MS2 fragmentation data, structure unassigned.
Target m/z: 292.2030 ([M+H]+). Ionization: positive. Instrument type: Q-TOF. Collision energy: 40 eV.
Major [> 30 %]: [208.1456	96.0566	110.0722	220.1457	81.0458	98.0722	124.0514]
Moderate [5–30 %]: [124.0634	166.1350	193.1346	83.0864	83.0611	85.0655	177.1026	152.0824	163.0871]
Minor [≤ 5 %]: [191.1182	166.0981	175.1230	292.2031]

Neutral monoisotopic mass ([M+H]+): 292.2030 - 1.0073 = 291.1957 Da
9 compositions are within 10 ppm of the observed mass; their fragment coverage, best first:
C16H25N3O2 +3.6 ppm, 100%
C9H22FN9O +8.9 ppm, 90%
C14H30NO3P -2.1 ppm, 83%
C16H25N3O2 (+3.6 ppm, RDBE 6) gives the best fit to the product ions.
So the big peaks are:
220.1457 C12H18N3O+, loss of C4H8O
208.1456 C11H18N3O+, loss of C5H8O
166.1350 C9H16N3+, loss of C7H10O2
124.0514 C5H6N3O+, loss of C11H20O
110.0722 C5H8N3+, loss of C11H18O2
98.0722 C4H8N3+, loss of C12H18O2
96.0566 C4H6N3+, loss of C12H20O2
83.0864 C6H11+, loss of C10H15N3O2
81.0458 C4H5N2+, loss of C12H21NO2
Conclusion: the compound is Cc1nn(C2CCOCC2)cc1NC(=O)CCCC1CC1, formula C16H25N3O2.
